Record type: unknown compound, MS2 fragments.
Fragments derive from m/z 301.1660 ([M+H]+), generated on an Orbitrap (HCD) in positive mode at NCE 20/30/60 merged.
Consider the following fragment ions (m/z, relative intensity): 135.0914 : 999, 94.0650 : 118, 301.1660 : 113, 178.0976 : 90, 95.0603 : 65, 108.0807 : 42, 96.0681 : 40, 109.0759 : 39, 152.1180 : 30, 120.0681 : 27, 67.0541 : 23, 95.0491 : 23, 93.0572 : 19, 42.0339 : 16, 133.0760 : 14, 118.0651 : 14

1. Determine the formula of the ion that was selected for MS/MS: C16H21N4O2+
2. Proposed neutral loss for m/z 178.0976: C7H9NO
3. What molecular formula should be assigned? C16H20N4O2
4. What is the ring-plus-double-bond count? 9
5. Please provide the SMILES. COc1cccc(NC(=O)NC2CCCc3nn(C)cc32)c1
